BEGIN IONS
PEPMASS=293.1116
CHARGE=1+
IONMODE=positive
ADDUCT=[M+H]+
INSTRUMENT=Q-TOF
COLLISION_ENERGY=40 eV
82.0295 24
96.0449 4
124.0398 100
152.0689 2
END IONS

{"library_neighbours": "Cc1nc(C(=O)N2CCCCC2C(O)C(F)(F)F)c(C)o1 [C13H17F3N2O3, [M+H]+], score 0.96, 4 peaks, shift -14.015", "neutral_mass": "292.1035", "formula": "C12H15F3N2O3", "smiles": "FC(F)(F)C1(O)CCCN(C(=O)c2nc(C)oc2C)C1", "name": "1-(2,5-dimethyl-1,3-oxazole-4-carbonyl)-3-(trifluoromethyl)piperidin-3-ol"}
